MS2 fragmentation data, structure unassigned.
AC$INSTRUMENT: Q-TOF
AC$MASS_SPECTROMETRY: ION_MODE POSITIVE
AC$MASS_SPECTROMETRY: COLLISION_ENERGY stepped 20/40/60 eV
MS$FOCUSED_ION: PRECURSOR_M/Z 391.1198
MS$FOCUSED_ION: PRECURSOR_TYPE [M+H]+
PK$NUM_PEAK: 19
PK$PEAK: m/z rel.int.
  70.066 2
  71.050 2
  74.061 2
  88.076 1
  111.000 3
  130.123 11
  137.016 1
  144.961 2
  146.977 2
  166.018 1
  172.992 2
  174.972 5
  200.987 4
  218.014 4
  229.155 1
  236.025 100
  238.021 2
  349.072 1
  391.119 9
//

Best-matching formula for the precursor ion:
C17H25Cl2N2O4+
Write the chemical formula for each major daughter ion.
236.025 C9H12Cl2NO2+, 218.014 C9H10Cl2NO+, 200.987 C9H7Cl2O+, 174.972 C7H5Cl2O+, 130.123 C7H16NO+
Suggest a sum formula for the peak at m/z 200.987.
C9H7Cl2O+
Elemental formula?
C17H24Cl2N2O4
What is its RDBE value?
6
SMILES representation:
N(CC(O)COc1cccc(Cl)c1Cl)C(=O)NC1CC(OC(C)C)C1
Compound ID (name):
1-[3-(2,3-dichlorophenoxy)-2-hydroxypropyl]-3-[3-(propan-2-yloxy)cyclobutyl]urea
